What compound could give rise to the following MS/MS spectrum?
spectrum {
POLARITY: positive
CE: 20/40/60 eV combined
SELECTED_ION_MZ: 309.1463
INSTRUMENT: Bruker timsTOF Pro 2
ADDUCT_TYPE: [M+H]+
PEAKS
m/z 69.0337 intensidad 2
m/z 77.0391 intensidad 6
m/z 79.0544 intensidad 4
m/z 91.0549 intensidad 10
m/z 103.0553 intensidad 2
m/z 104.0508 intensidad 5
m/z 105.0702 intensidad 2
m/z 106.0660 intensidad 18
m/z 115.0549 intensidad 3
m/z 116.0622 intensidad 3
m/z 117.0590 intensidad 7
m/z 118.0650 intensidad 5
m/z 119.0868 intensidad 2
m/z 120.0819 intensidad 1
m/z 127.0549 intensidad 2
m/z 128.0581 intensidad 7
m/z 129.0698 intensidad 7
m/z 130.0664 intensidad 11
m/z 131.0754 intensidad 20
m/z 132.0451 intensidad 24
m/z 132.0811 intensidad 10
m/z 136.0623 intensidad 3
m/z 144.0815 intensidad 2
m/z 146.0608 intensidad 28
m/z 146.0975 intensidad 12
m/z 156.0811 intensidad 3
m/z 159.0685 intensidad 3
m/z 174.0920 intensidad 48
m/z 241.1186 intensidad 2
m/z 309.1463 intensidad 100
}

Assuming [M+H]+, subtracting the adduct gives 309.1463 - 1.0073 = 308.1390 Da for the neutral.
Taking C16H16N6O from the 35 candidates at 10 ppm (+1.5 ppm error, RDBE 12).
Reading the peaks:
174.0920 C11H12NO+, loss of C5H5N5
146.0975 C10H12N+, loss of C6H5N5O
146.0608 C9H8NO+, loss of C7H9N5
132.0811 C9H10N+, loss of C7H7N5O
132.0451 C8H6NO+, loss of C8H11N5
131.0754 C9H9N+, loss of C7H8N5O
130.0664 C9H8N+, loss of C7H9N5O
106.0660 C7H8N+, loss of C9H9N5O
91.0549 C7H7+, loss of C9H10N6O; benzyl/tropylium
Portions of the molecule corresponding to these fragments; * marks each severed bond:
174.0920 *Cc1cccc(NC(=O)C2CC2)c1
132.0451 *Cc1cccc(NC(*)=O)c1
91.0549 *Cc1cccc(*)c1
On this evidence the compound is N-{3-[({1H-pyrazolo[3,4-d]pyrimidin-4-yl}amino)methyl]phenyl}cyclopropanecarboxamide (C16H16N6O), SMILES c1ccc(NC(=O)C2CC2)cc1CNc1ncnc2[nH]ncc12.
